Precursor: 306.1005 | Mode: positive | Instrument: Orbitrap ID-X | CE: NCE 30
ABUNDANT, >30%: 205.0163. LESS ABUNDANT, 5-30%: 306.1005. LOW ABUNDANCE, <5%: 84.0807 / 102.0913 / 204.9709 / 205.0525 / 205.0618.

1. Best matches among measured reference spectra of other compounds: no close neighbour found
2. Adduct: [M+H]+
3. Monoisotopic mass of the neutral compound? 305.0931
4. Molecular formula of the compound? C15H16ClN3O2
5. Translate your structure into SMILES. CCC1(O)CN(C(=O)c2cn[nH]c2-c2ccccc2Cl)C1
